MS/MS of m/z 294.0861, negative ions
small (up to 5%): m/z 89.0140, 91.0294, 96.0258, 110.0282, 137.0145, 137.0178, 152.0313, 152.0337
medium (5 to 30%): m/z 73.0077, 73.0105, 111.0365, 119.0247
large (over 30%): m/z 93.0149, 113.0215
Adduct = [M-H]-
Formula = C14H12F3N3O
Precursor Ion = C14H11F3N3O-
Groups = urea; benzene ring; pyridine; aryl fluoride
Smiles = CN(Cc1ccc(F)c(F)c1)C(=O)Nc1ccncc1F
Instrument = Bruker timsTOF Pro 2
Collision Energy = 60 eV
Ccs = 164.3
